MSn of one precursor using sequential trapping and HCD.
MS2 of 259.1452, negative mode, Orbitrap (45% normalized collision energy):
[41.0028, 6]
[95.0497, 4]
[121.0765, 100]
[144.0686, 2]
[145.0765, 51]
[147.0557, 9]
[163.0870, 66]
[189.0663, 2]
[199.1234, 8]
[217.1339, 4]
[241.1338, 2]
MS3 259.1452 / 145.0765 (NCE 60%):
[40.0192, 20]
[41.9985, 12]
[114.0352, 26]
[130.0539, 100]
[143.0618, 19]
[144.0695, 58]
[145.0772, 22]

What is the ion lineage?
C15H19N2O2-, minus C6H10O2 gives C9H9N2-
Question: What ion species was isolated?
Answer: [M-H]-
Question: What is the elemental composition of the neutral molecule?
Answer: C15H20N2O2
Question: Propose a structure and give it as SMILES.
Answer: O=C(Nc1cccc(NC(C)=O)c1C)C1CC1(C)C
